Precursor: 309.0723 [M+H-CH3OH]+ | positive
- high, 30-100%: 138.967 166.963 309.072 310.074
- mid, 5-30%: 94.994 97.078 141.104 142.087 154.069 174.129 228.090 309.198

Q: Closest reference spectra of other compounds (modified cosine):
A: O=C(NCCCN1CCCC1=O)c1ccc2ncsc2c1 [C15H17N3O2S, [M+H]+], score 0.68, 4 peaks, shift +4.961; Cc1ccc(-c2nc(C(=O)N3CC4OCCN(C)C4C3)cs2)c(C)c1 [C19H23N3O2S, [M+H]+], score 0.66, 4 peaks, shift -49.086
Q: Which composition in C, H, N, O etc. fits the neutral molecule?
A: C15H20N2O3S2
Q: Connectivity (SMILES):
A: COC(CN1CCN(C(=O)c2cc3sccc3s2)CC1)OC
Q: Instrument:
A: Bruker timsTOF Pro 2
Q: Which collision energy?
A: 20/40/60 eV combined
Q: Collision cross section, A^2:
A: 174.7
